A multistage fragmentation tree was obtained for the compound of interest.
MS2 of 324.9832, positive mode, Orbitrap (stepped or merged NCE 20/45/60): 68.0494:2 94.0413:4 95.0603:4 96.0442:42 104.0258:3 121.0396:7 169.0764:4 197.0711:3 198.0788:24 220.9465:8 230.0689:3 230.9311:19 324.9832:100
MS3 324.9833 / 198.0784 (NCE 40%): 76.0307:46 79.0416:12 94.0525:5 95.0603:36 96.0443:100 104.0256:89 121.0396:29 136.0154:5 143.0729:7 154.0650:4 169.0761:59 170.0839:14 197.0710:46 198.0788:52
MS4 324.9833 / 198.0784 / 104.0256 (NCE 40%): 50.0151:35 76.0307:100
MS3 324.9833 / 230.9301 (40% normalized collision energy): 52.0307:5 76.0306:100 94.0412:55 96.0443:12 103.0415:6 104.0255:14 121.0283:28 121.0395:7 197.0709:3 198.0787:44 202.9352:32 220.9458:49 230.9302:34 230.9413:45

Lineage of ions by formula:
C12H10IN2O+, minus I gives C12H10N2O+, minus C5H6N2 gives C7H4O+
C12H10IN2O+, minus C5H6N2 gives C7H4IO+
- By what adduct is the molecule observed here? [M+H]+
- Give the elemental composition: C12H9IN2O
- Any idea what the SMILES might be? O=C(Nc1cccnc1)c1cccc(I)c1
- Chemical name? 3-iodo-N-(pyridin-3-yl)benzamide
